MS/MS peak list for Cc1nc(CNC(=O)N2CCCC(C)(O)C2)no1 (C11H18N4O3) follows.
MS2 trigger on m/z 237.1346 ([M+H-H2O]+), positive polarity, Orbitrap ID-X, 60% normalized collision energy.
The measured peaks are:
[
53.038,27 C4H5+
55.054,29 C4H7+
69.070,34 C5H9+
70.065,85 C4H8N+
79.054,69 C6H7+
81.070,65 C6H9+
96.044,86 C5H6NO+
96.080,31 C6H10N+
98.096,100 C6H12N+
106.065,32 C7H8N+
]
